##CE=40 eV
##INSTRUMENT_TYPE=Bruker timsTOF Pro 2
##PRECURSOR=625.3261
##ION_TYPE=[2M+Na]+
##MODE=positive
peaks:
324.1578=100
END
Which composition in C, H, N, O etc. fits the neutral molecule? C18H23NO3. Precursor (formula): C36H46N2NaO6+. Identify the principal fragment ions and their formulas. 324.1578 C18H23NNaO3+. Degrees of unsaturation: 8.
